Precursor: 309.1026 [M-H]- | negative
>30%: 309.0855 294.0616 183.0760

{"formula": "C13H18N4O3S", "precursor_ion": "C13H17N4O3S-", "rdbe": "7", "instrument": "Orbitrap ID-X", "collision_energy": "NCE 30"}
